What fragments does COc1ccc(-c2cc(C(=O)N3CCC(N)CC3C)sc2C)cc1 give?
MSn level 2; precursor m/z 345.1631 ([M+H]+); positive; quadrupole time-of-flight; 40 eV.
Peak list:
231.048; 999 C13H11O2S+
159.081; 127
203.053; 89 C12H11OS+
146.074; 51
188.030; 39 C11H8OS+
216.025; 24 C12H8O2S+
172.035; 22 C11H8S+
CCS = 189.9
